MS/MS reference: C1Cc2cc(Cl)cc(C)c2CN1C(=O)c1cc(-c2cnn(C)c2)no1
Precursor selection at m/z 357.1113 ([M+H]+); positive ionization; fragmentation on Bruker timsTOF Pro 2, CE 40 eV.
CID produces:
108.0564 411 C5H6N3+
120.0565 975 C6H6N3+
129.0709 92 C10H9+
130.0784 137 C10H10+
148.0516 999
165.0475 300 C10H10Cl+
173.0847 190
180.0582 96 C10H11ClN+
182.0743 83 C10H13ClN+
190.0430 176 C11H9ClN+
208.0530 143 C11H11ClNO+
357.1118 147 C18H18ClN4O2+
